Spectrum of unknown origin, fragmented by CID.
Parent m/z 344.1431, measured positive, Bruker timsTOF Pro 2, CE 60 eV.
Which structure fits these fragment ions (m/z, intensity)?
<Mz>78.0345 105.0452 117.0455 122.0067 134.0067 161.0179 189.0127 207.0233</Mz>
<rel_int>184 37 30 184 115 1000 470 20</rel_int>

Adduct [M+H]+ -> M = 344.1431 - 1.0073 = 343.1358 Da
58 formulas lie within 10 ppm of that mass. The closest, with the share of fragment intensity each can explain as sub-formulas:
C12H20F3N3O5 +0.9 ppm, 79%
C18H21N3O2S +1.1 ppm, 100%
C10H17N9O5 +1.6 ppm, 85%
C11H18FN9OS +5.6 ppm, 99%
Top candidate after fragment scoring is C18H21N3O2S at +1.1 ppm with RDBE 10.
With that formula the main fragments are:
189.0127 C9H5N2OS+, loss of C9H17NO
161.0179 C8H5N2S+, loss of C10H17NO2
78.0345 C5H4N+, loss of C13H18N2O2S
Fragments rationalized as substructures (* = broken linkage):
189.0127 *C(=O)c1csc(-c2ccccn2)n1
161.0179 *c1csc(-c2ccccn2)n1
78.0345 *c1ccccn1
Formula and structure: C18H21N3O2S; O=C(c1csc(-c2ccccn2)n1)N1CCC(C2CCCO2)CC1
